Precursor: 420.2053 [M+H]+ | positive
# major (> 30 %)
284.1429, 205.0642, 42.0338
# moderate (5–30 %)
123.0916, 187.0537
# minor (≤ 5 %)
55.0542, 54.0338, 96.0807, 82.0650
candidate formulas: C13H23F6N9 (-0.1 ppm), C15H30ClN9OS (-0.6 ppm), C20H29N5O3S (-2.6 ppm); 54 CHNOPSFCl formulas within 5 ppm
formula: C20H29N5O3S
fragments: 284.1429 C13H22N3O2S+; 187.0537 C7H11N2O2S+; 123.0916 C7H11N2+; 55.0542 C4H7+; 54.0338 C3H4N+; 42.0338 C2H4N+
smiles: n1nc2c(cc1OCC1CCN(S(=O)(=O)c3cn(C)c(C(C)C)n3)CC1)CCC2
instrument: Orbitrap ID-X, MSn scans merged into one pseudo-MS2
collision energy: NCE 15/20/40/60 merged
